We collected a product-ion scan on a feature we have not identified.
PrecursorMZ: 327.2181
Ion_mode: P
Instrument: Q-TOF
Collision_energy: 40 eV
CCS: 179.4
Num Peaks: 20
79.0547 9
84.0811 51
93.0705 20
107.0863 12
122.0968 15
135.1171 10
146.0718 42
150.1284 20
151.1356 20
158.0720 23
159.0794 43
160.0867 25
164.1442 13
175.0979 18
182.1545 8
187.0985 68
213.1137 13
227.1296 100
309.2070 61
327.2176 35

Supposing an [M+H]+ ion, M works out to 327.2181 - 1.0073 = 326.2108 Da.
Note: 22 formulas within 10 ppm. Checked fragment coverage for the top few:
C19H26N4O +0.5 ppm, 100%
C17H31N2O2P -4.6 ppm, 88%
C18H31ClN2O -5.1 ppm, 85%
C12H23FN10 +5.2 ppm, 71%
The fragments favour C19H26N4O (+0.5 ppm; RDBE 9).
Interpretation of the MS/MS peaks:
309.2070 C19H25N4+, loss of water (H2O)
227.1296 C13H15N4+, loss of C6H12O
187.0985 C10H11N4+, loss of C9H16O
160.0867 C9H10N3+, loss of C10H17NO
158.0720 C9H8N3+, loss of C10H19NO
146.0718 C8H8N3+, loss of C11H19NO
84.0811 C5H10N+, loss of C14H17N3O
The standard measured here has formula C19H26N4O and structure Nc1nc(CN2CCCC2C2CCCCC2O)nc2ccccc12.
